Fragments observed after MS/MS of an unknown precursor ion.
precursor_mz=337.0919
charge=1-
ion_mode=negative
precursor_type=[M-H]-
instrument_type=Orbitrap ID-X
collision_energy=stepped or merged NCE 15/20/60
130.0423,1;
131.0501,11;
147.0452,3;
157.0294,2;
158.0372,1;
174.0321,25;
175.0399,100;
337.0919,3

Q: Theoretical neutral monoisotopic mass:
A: 338.1002
Q: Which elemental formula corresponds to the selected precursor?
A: C16H17O8-
Q: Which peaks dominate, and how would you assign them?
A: 175.0399 C10H7O3-, 174.0321 C10H6O3-, 131.0501 C9H7O-
Q: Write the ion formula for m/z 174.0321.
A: C10H6O3-
Q: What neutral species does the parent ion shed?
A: C6H10O5 (an anhydrohexose) to 175.0399
Q: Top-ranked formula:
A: C16H18O8
Q: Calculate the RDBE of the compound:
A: 8
Q: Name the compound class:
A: Carbohydrates and carbohydrate conjugates
Q: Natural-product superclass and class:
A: Polyketides / Naphthalenes
Q: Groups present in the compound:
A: phenol, alcohol, glycoside, benzene ring
Q: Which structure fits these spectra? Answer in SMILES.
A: OCC1OC(Oc2ccc(O)c3cccc(O)c23)C(O)C(O)C1O
Q: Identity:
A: alpha-Hydrojuglone 4-glucoside
Q: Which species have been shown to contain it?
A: Juglans regia, Juglans mandshurica
